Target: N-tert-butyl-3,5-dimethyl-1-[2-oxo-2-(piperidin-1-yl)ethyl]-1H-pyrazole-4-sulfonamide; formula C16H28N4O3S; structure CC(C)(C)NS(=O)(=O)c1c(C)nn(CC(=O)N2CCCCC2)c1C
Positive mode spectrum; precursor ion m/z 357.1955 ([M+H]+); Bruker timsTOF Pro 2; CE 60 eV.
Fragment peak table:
69.070:37 84.081:100 98.097:82 109.077:36 112.076:69 123.056:33 171.024:33 188.049:57
